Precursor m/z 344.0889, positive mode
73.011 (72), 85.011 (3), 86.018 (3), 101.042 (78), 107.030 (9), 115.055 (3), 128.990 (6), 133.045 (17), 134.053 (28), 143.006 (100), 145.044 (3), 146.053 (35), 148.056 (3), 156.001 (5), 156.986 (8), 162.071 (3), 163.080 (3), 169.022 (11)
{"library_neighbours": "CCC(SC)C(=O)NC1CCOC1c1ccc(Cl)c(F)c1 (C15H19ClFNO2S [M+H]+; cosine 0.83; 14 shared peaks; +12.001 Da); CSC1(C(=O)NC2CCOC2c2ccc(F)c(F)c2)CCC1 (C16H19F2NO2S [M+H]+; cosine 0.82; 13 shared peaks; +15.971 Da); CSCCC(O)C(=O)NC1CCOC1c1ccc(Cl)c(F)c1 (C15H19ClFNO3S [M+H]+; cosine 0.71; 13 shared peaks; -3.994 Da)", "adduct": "[M+H]+", "formula": "C16H19ClFNO2S", "fragments": "146.053 C10H7F+; 143.006 C7H5ClF+; 134.053 C9H7F+; 101.042 C5H9S+; 73.011 C3H5S+", "name": "rac-N-[(2R,3S)-2-(4-chloro-3-fluorophenyl)oxolan-3-yl]-1-(methylsulfanyl)cyclobutane-1-carboxamide", "smiles": "CSC1(C(=O)NC2CCOC2c2ccc(Cl)c(F)c2)CCC1", "instrument": "Bruker timsTOF Pro 2", "collision_energy": "60 eV", "ccs": "178.0"}
